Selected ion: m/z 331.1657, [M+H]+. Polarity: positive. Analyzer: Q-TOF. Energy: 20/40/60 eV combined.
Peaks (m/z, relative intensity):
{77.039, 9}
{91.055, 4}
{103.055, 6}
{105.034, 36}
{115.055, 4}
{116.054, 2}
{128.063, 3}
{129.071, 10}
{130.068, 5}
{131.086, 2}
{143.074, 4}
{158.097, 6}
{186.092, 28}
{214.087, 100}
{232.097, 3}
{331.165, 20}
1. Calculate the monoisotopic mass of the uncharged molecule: 330.1580
2. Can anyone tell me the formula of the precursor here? C18H23N2O4+
3. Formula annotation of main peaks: 214.087 C13H12NO2+, 186.092 C12H12NO+, 77.039 C6H5+
4. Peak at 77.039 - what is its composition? C6H5+
5. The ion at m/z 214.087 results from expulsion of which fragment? C5H11NO2
6. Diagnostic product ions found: 77.039 = phenyl
7. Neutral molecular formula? C18H22N2O4
8. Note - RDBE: 9
9. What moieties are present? carboxylic acid, amide, benzene ring
10. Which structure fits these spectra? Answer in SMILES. CC(C)C(NC(=O)CCCc1ncc(-c2ccccc2)o1)C(=O)O
